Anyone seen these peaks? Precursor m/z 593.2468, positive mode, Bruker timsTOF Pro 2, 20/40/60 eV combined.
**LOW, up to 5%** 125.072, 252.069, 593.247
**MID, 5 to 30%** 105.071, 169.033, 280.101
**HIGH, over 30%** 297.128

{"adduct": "[2M+H]+", "neutral_mass": "296.1195", "precursor_ion": "C28H41N4O6S2+", "fragments": "280.101 C14H18NO3S+; 169.033 C8H9O2S+; 105.071 C8H9+", "formula": "C14H20N2O3S", "rdbe": "6", "groups": "lactam; sulfonamide; benzene ring", "name": "2-ethyl-N-(7-oxoazepan-4-yl)benzene-1-sulfonamide", "smiles": "CCc1ccccc1S(=O)(=O)NC1CCNC(=O)CC1"}
